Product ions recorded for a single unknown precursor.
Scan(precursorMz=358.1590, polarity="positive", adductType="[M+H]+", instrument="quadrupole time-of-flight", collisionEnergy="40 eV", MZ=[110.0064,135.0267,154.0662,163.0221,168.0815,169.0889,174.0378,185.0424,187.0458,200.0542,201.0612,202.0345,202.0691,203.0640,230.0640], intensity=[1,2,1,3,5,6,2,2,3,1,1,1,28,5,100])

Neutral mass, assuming [M+H]+: 358.1590 - 1.0073 = 357.1517 Da.
Of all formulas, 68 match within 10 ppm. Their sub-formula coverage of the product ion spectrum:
C16H24FN3O3S -1.4 ppm, 99%
C19H23N3O2S +1.8 ppm, 100%
C16H21F2N3O4 +4.8 ppm, 99%
While C19H23N3O2S and C16H21F2N3O4 explain an equal share of the peaks, the assignment goes to C19H23N3O2S (+1.8 ppm, RDBE 10).
Diagnostic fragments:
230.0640 C13H12NOS+, loss of C6H12N2O
203.0640 C11H11N2S+, loss of C8H13NO2
202.0691 C12H12NS+, loss of C7H12N2O2
Substructure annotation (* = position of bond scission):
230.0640 *C(=O)c1c(-n2cccc2)sc2c1CCCC2
202.0691 *c1c(-n2cccc2)sc2c1CCCC2
Record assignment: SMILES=CN1CCCN(C(=O)c2c(-n3cccc3)sc3c2CCCC3)CC1=O; formula=C19H23N3O2S
